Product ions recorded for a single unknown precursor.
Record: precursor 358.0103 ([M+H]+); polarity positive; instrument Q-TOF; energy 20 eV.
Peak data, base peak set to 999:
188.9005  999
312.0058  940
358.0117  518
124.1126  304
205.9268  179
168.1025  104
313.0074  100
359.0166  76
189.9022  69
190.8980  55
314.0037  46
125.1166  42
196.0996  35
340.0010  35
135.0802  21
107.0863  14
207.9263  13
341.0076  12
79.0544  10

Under [M+H]+, neutral M equals 358.0103 - 1.0073 = 357.0030 Da.
The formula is C14H16BrNO3S (-1.1 ppm, RDBE 7).
So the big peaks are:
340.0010 C14H15BrNO2S+, loss of water (H2O)
312.0058 C13H15BrNOS+, loss of formic acid (or H2O + CO) (CH2O2)
205.9268 C5H5BrNOS+, loss of C9H12O2
188.9005 C5H2BrOS+, loss of C9H15NO2
168.1025 C9H14NO2+, loss of C5H3BrOS
124.1126 C8H14N+, loss of C6H3BrO3S
Record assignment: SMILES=O=C(O)C1CC2CCCCC2N1C(=O)c1sccc1Br; formula=C14H16BrNO3S
